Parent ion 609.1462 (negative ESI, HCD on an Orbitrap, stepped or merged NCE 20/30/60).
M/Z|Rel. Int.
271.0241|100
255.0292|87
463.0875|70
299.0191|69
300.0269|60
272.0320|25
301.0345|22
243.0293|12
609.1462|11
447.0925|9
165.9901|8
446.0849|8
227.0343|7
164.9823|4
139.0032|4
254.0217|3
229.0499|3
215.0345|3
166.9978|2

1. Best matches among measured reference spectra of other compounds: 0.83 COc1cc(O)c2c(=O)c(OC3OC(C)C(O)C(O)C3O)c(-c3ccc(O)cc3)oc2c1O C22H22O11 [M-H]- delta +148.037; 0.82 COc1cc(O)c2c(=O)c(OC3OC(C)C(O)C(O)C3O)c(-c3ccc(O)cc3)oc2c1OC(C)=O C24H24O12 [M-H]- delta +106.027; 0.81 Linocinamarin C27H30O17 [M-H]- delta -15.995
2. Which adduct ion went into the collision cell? [M-H]-
3. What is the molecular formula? C27H30O16
4. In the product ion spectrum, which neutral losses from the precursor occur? C6H10O4 (an anhydro-deoxyhexose) to 463.0875
5. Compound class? Phenylpropanoids and polyketides / Flavonoids
6. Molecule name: Sinocrassoside C1
7. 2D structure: CC1OC(Oc2cc(O)c3c(=O)c(OC4OC(CO)C(O)C(O)C4O)c(-c4ccc(O)cc4)oc3c2O)C(O)C(O)C1O
